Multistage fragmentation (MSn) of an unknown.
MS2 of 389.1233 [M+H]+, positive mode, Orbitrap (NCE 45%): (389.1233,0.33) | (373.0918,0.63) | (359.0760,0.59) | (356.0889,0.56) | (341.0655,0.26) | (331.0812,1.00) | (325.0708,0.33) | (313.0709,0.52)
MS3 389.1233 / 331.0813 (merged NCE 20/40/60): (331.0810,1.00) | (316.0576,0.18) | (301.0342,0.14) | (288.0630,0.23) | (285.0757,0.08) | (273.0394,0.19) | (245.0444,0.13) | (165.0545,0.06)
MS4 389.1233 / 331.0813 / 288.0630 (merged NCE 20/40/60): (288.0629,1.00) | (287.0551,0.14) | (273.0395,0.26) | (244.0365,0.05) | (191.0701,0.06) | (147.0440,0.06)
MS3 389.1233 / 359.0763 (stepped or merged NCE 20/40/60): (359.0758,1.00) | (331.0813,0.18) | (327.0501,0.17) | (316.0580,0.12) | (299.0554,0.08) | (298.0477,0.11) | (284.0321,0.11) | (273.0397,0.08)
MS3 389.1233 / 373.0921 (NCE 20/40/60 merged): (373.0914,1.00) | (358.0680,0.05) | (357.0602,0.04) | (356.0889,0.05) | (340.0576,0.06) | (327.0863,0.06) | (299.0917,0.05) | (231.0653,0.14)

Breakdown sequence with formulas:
C20H21O8+, minus C3H6O gives C17H15O7+, minus C2H3O gives C15H12O6+
C20H21O8+, minus C2H6 gives C18H15O8+
C20H21O8+, minus CH4 gives C19H17O8+
Formula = C20H20O8
Np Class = Shikimates and Phenylpropanoids > Flavonoids > Flavonols
Smiles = COc1ccc(-c2oc3cc(OC)c(OC)c(O)c3c(=O)c2OC)cc1OC
Name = Artemetin
